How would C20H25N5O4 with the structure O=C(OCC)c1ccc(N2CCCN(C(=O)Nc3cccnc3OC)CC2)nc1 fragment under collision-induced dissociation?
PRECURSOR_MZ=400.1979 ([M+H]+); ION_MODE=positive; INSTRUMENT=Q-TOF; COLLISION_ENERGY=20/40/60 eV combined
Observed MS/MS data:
**S (above 30% of base peak)** 250.156 [C13H20N3O2+] / 151.051 [C7H7N2O2+] / 276.135 [C14H18N3O3+] / 179.082 [C9H11N2O2+] / 400.198 [C20H26N5O4+] / 248.104 [C12H14N3O3+] / 165.066 [C8H9N2O2+] / 207.113 [C11H15N2O2+]
